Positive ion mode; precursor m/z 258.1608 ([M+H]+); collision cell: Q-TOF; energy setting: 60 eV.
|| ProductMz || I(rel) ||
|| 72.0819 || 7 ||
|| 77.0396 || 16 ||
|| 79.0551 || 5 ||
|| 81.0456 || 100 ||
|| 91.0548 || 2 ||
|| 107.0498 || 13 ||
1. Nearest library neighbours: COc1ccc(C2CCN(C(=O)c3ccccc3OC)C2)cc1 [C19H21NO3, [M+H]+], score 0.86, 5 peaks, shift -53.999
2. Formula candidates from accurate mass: C7H21ClFN7 (+1.6 ppm), C15H19N3O (+2.8 ppm), C14H24ClNO (-4.3 ppm); 8 CHNOPSFCl formulas within 10 ppm
3. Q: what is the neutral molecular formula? C15H19N3O
4. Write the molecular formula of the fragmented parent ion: C15H20N3O+
5. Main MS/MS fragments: 107.0498 C7H7O+; 81.0456 C4H5N2+; 77.0396 C6H5+
6. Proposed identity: 4-[(1H-imidazol-4-yl)methyl]-2,2-dimethyl-2,3,4,5-tetrahydro-1,4-benzoxazepine
7. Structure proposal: CC1(C)CN(Cc2c[nH]cn2)Cc2ccccc2O1
